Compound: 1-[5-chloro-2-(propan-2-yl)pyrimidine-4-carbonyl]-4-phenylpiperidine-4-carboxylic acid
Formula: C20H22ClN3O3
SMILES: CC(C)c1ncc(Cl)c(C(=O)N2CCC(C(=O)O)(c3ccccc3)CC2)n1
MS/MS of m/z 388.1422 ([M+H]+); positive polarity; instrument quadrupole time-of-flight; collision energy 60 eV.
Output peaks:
+++ 30-100%	112.9909,128.0627,155.0378
++ 5-30%	85.9802,87.9959,91.0552,115.0549,127.0550,141.0226,141.0709,142.0299,143.0864,157.0534
+ 0-5%	158.0975
CCS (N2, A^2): 186.1
